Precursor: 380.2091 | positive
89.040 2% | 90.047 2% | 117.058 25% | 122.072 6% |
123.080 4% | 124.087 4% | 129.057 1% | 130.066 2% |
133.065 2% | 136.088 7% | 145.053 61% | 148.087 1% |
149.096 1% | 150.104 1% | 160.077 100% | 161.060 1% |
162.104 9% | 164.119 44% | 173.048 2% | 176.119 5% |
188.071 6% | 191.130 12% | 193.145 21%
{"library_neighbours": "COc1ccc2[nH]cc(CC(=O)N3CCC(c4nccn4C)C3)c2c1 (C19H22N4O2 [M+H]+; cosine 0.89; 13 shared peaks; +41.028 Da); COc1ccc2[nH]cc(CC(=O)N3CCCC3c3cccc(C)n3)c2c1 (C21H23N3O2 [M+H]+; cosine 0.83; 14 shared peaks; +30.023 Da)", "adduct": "[M+H]+", "candidate_formulas": "C16H28F3N5S (+0.2 ppm), C20H30ClN3O2 (-2.2 ppm), C21H25N5O2 (+2.6 ppm), C17H33NO6S (-2.7 ppm), C18H35ClNO3P (-6.6 ppm); 43 CHNOPSFCl formulas within 10 ppm", "formula": "C21H25N5O2", "precursor_ion": "C21H26N5O2+", "groups": "amide, methoxy, benzene ring, indole, piperidine", "smiles": "n1c(C2CCCN(C(=O)Cc3c[nH]c4ccc(OC)cc34)C2)n[nH]c1C1CC1", "name": "1-[3-(5-cyclopropyl-1H-1,2,4-triazol-3-yl)piperidin-1-yl]-2-(5-methoxy-1H-indol-3-yl)ethan-1-one", "instrument": "Bruker timsTOF Pro 2", "collision_energy": "60 eV", "ccs": "180.8"}
